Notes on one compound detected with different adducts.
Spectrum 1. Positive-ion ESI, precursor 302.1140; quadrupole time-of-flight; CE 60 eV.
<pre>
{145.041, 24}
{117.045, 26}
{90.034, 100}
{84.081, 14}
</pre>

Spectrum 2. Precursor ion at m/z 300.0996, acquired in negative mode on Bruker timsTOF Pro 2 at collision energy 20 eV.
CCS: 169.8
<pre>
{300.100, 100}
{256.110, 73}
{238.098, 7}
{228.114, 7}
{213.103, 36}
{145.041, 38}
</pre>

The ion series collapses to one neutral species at 301.1067 from 302.1140 as [M+H]+, 301.1069 from 300.0996 as [M-H]-.
formula	C15H15N3O4
fragments	from the [M-H]- precursor, 256.110 C14H14N3O2-, 238.098 C14H12N3O-, 228.114 C13H14N3O-, 145.041 C8H5N2O-
smiles	O=C(O)C1CCCCN1C(=O)c1n[nH]c(=O)c2ccccc12
